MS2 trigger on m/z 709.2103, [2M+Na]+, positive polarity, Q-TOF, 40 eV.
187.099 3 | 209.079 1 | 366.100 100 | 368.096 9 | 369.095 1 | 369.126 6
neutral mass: 343.1103
formula: C16H17N5O2S
rdbe: 11
smiles: c1ccccc1NS(=O)(=O)C1CCCN(c2nccnc2C#N)C1
